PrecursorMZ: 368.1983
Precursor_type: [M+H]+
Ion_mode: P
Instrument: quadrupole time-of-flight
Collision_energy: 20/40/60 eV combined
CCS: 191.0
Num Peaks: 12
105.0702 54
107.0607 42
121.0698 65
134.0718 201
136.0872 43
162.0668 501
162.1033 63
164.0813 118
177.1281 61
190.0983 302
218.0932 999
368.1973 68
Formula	C21H25N3O3
Smiles	Cc1ccc(C(C)C)c(OC(C)C(=O)N2CC(=O)Nc3c(C)ccnc32)c1
Name	8-methyl-4-{2-[5-methyl-2-(propan-2-yl)phenoxy]propanoyl}-1H,2H,3H,4H-pyrido[2,3-b]pyrazin-2-one
